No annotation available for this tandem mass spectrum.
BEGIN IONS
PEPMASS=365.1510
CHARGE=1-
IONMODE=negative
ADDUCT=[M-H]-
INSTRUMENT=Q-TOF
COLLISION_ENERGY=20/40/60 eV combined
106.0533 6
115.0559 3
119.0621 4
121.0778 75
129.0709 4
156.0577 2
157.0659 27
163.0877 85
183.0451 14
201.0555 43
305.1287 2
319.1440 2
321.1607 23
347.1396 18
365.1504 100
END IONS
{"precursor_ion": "C21H21N2O4-", "fragments": "321.1607 C20H21N2O2-; 201.0555 C12H9O3-; 163.0877 C9H11N2O-; 157.0659 C11H9O-; 121.0778 C7H9N2-", "neutral_losses": "CO2 (carbon dioxide) to 321.1607", "formula": "C21H22N2O4", "groups": "carboxylic acid; amide; benzene ring", "name": "2-({[3-(N-methylacetamido)phenyl]carbamoyl}methyl)-2,3-dihydro-1H-indene-2-carboxylic acid", "smiles": "CC(=O)N(C)c1cccc(NC(=O)CC2(C(=O)O)Cc3ccccc3C2)c1"}
